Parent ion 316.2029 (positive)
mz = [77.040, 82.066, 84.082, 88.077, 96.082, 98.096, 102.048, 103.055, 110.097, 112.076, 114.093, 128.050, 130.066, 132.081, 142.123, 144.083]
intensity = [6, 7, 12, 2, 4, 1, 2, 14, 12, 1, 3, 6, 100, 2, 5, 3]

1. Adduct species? [M+H]+
2. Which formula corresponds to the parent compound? C18H25N3O2
3. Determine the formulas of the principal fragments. 130.066 C9H8N+, 110.097 C7H12N+, 84.082 C5H10N+
4. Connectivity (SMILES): COCCN1CCCC(NC(=O)Cn2ccc3ccccc32)C1
5. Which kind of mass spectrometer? Bruker timsTOF Pro 2
6. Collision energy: 60 eV
7. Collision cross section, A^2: 176.6
